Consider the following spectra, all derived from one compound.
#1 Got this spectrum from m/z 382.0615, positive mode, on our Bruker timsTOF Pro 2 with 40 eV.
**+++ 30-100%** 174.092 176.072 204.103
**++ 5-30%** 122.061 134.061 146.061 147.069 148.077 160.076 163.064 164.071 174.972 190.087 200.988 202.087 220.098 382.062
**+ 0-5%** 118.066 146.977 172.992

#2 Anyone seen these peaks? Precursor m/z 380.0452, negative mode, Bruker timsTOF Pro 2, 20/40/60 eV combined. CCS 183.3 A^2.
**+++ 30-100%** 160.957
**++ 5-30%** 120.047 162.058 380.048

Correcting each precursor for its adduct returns 381.0542 from 382.0615 as [M+H]+; 381.0525 from 380.0452 as [M-H]-.
formula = C18H17Cl2NO4
fragments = from the [M+H]+ precursor, 204.103 C12H14NO2+; 190.087 C11H12NO2+; 176.072 C10H10NO2+; 174.092 C11H12NO+; 164.071 C9H10NO2+
smiles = O=C1CCc2ccc(OCC(O)COc3ccc(Cl)cc3Cl)cc2N1
